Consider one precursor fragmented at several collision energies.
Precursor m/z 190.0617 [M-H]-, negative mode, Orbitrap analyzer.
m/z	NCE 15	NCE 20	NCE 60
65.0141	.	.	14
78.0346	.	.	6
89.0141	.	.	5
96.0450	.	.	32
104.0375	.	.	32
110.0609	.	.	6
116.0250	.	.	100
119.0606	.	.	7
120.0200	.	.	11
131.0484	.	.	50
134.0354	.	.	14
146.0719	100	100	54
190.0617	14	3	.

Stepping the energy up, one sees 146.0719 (C8H8N3-) lose its lead to 116.0250 (C6H2N3-).
1. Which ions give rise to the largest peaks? 146.0719 C8H8N3-; 134.0354 C6H4N3O-; 131.0484 C7H5N3-; 116.0250 C6H2N3-
2. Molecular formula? C9H9N3O2
3. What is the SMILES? Cc1cc(C(=O)O)c2cnn(C)c2n1
